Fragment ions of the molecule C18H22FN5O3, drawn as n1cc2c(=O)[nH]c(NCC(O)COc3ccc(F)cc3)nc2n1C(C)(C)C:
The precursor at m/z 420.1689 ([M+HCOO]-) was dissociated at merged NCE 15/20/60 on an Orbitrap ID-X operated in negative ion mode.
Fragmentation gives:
374.163 (100, C18H21FN5O3-), 111.025 (69, C6H4FO-), 262.130 (28, C12H16N5O2-), 206.068 (20, C8H8N5O2-), 232.120 (18), 176.057 (12), 188.057 (6), 178.073 (5, C7H8N5O-), 191.093 (4, C9H11N4O-), 67.030 (4), 175.049 (4), 244.120 (4)
